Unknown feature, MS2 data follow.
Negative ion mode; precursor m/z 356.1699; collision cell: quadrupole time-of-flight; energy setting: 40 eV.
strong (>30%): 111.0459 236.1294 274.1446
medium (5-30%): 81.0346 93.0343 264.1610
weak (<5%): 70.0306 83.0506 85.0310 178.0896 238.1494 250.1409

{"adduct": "[M+HCOO]-", "formula": "C16H25NO5", "groups": "amide; alcohol", "smiles": "O=C(NC1CCOC2(CCCC2)C1)C1=CC(O)C(O)C(O)C1"}
